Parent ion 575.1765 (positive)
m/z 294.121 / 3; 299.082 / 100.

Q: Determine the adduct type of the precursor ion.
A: [2M+Na]+
Q: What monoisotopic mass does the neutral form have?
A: 276.0932
Q: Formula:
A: C14H16N2O2S
Q: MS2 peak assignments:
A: 299.082 C14H16N2NaO2S+
Q: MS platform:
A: Bruker timsTOF Pro 2
Q: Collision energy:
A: 40 eV
Q: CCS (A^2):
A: 229.0
